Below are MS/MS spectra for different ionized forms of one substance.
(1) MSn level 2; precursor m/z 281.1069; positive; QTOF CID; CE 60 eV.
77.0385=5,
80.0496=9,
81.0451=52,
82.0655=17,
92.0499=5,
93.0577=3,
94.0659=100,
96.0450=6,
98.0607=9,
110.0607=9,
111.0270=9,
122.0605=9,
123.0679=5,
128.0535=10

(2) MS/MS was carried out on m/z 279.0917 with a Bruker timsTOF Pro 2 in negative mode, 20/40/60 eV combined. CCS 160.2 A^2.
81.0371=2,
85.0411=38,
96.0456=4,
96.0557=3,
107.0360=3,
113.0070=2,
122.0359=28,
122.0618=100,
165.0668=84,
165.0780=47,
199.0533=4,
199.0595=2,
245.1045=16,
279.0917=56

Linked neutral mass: 280.0996 from 281.1069 as [M+H]+, 280.0990 from 279.0917 as [M-H]-
1. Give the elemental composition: C12H16N4O2S
2. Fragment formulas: from the [M+H]+ precursor, 128.0535 C6H10NS+; 94.0659 C6H8N+; 82.0655 C5H8N+; 81.0451 C4H5N2+; 80.0496 C5H6N+
3. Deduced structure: C1CC(=O)N2C(C(=O)NCc3cc[nH]n3)CSC12C
4. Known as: 7a-methyl-5-oxo-N-[(1H-pyrazol-3-yl)methyl]-hexahydropyrrolo[2,1-b][1,3]thiazole-3-carboxamide
